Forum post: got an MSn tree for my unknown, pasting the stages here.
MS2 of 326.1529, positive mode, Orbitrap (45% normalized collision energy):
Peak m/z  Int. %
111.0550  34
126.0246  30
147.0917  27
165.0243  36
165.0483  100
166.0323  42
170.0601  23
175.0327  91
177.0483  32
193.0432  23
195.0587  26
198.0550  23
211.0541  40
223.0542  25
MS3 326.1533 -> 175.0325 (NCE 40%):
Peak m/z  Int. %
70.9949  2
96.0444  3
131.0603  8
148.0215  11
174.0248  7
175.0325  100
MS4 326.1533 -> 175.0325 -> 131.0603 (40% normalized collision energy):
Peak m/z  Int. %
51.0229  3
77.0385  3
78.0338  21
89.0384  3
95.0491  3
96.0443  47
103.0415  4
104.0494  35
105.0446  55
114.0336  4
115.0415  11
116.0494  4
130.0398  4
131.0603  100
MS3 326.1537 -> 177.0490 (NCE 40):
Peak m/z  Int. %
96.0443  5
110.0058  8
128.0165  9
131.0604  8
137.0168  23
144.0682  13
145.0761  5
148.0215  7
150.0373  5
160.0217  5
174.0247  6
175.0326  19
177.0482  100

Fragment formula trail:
C15H24N3O3S+ -(C6H17NO3)-> C9H7N2S+ -(CS)-> C8H7N2+
C15H24N3O3S+ -(C6H15NO3)-> C9H9N2S+
Adduct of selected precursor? [M+H]+
From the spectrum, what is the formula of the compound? C15H23N3O3S
SMILES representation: O=S(=O)(c1cccnc1N1CCC(CO)C1)N1CCCCC1
